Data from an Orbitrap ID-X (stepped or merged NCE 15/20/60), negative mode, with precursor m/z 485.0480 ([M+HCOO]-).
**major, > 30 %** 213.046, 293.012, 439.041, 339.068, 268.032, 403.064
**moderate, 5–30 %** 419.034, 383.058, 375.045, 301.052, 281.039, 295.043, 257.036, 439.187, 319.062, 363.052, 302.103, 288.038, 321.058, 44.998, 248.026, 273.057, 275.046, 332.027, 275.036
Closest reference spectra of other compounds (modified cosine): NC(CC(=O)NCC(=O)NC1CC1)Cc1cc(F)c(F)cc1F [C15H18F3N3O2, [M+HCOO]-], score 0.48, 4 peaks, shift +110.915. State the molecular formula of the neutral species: C18H12ClF3N4O4. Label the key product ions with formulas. 439.041 C18H11ClF3N4O4-; 403.064 C18H10F3N4O4-; 44.998 CHO2-. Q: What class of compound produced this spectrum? Organoheterocyclic compounds > Quinolines and derivatives > Quinoline carboxylic acids. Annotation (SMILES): O=C(O)c1cn(-c2nc(N)c(F)cc2F)c2c(Cl)c(N3CC(O)C3)c(F)cc2c1=O. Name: Delafloxacin.
